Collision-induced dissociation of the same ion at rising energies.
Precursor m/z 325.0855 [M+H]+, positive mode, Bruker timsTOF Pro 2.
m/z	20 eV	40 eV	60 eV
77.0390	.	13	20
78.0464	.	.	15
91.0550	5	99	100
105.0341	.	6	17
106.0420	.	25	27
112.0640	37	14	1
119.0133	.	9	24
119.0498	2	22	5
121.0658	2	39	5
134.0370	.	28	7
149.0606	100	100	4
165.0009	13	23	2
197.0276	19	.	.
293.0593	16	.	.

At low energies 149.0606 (C9H9O2+) dominates the spectrum; 91.0550 (C7H7+) does so at high energies.
FRAGMENTS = 293.0593 C13H13N2O4S+; 197.0276 C9H9O3S+; 165.0009 C8H5O2S+; 149.0606 C9H9O2+; 134.0370 C8H6O2+; 121.0658 C8H9O+; 119.0498 C8H7O+; 112.0640 C5H8N2O+
FORMULA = C14H16N2O5S
SMILES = COC(=O)c1cccc(S(=O)(=O)Nc2c(C)noc2C)c1C
